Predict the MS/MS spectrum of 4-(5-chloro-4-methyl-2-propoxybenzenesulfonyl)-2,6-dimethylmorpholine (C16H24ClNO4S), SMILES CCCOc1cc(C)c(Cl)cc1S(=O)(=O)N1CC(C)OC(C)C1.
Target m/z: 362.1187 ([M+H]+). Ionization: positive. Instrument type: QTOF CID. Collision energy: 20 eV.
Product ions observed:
mz,intensity
320.072,100
362.119,74
98.097,40
115.099,38
188.978,35
116.107,30
132.102,15
Collision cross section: 179.9
